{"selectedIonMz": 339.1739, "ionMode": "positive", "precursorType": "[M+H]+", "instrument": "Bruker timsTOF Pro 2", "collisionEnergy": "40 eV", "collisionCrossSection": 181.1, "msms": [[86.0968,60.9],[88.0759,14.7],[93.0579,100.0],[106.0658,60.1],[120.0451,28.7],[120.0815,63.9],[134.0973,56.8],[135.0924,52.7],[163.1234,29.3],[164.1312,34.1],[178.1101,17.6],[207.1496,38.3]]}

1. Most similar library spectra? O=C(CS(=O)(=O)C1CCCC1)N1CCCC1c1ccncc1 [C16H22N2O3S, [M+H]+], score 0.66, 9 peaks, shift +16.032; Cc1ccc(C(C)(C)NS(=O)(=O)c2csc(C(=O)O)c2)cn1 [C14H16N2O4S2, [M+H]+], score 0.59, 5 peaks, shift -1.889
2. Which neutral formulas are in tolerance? C17H26N2O3S (+0.6 ppm), C22H23FO2 (-4.7 ppm), C17H26F4S (-7.4 ppm), C16H29Cl2FN2 (-7.6 ppm); 42 CHNOPSFCl formulas within 10 ppm
3. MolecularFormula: C17H26N2O3S
4. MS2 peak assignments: 134.0973 C9H12N+; 120.0815 C8H10N+; 106.0658 C7H8N+; 93.0579 C6H7N+; 86.0968 C5H12N+
5. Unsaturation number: 6
6. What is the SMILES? c1cc(C(CC)N(CC)C(=O)CS(=O)(=O)C2CCCC2)ccn1
7. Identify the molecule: 2-(cyclopentanesulfonyl)-N-ethyl-N-[1-(pyridin-4-yl)propyl]acetamide
